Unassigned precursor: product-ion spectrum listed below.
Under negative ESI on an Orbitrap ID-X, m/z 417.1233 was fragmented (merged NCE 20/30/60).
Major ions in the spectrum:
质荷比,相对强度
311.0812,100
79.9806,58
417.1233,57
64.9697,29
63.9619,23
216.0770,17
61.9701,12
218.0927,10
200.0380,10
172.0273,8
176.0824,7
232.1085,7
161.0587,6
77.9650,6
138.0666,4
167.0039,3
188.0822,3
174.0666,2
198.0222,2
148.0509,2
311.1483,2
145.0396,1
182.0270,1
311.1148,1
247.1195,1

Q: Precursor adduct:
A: [M-H]-
Q: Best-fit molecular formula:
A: C19H22N4O5S
Q: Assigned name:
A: 5-(4-{[(2-METHOXYPHENYL)METHYL]SULFAMOYL}-5-METHYLFURAN-2-YL)-N,N-DIMETHYL-1H-PYRAZOLE-4-CARBOXAMIDE
Q: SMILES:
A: COc1ccccc1CNS(=O)(=O)c1cc(-c2[nH]ncc2C(=O)N(C)C)oc1C
